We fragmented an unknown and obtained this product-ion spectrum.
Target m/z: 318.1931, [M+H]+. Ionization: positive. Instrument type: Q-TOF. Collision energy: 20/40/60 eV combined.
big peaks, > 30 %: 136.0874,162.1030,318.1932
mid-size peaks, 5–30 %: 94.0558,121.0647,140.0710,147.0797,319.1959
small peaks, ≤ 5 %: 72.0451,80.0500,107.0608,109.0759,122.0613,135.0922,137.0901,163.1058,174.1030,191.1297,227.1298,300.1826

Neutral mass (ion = [M+H]+): 318.1931 - 1.0073 = 317.1858 Da.
Against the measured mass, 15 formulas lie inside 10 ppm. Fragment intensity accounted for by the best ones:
C13H24FN5O3 -1.6 ppm, 48%
C16H23N5O2 +2.0 ppm, 82%
C11H21F2N9 -9.4 ppm, 66%
C14H22F3N5 +9.8 ppm, 65%
Evidence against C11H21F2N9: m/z 140.0710 is matched only by C7H10NO2+ from C16H23N5O2.
The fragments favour C16H23N5O2 (+2.0 ppm; RDBE 8).
Formulas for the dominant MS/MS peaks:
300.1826 C16H22N5O+, loss of water (H2O)
162.1030 C9H12N3+, loss of C7H12N2O2
140.0710 C7H10NO2+, loss of C9H14N4
136.0874 C7H10N3+, loss of C9H14N2O2
122.0613 C7H8NO+, loss of C9H16N4O
Assign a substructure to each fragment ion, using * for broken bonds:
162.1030 *C1CN(c2cc(CC)ncn2)C1
140.0710 *CC(CC(*)=O)C(=O)N(C)C
It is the C16H23N5O2 compound drawn as CCc1cc(N2CC(N3CC(C(=O)N(C)C)CC3=O)C2)ncn1.
